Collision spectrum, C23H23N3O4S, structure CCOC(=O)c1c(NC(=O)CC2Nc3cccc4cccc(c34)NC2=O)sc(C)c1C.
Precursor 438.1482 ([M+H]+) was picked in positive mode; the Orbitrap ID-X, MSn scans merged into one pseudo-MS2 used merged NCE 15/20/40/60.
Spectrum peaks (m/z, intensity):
140.049:4[C10H6N+] 141.057:4 168.068:57 169.076:100[C11H9N2+] 197.071:81[C12H9N2O+] 234.022:7[C11H8NO3S+] 239.081:41[C14H11N2O2+] 392.106:4[C21H18N3O3S+]
